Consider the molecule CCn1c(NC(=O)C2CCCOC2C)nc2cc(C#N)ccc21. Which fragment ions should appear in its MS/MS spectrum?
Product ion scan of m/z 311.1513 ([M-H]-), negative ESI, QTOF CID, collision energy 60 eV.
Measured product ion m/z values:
dominant (over 30%): 157.0523 [C8H5N4-]
intermediate (5 to 30%): 156.0441 183.0315 [C9H3N4O-]
